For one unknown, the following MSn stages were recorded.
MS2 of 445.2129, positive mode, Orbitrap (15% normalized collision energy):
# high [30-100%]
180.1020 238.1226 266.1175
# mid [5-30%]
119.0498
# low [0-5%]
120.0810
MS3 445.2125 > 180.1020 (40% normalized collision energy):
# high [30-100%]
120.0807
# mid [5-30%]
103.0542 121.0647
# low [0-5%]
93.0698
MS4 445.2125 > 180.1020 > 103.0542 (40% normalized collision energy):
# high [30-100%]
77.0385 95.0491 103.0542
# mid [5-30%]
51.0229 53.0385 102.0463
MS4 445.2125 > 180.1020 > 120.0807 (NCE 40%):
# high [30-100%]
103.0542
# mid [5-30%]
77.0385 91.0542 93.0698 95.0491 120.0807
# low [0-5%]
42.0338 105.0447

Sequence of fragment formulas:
C27H29N2O4+ -(C17H15NO2)-> C10H14NO2+ -(C2H7NO2)-> C8H7+
C27H29N2O4+ -(C17H15NO2)-> C10H14NO2+ -(C2H4O2)-> C8H10N+
Q: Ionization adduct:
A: [M+H]+
Q: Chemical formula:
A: C27H28N2O4
Q: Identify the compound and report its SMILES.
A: C(=O)(NC(Cc1ccccc1)C(=O)NC(Cc1ccccc1)C(=O)OC)c1ccc(C)cc1
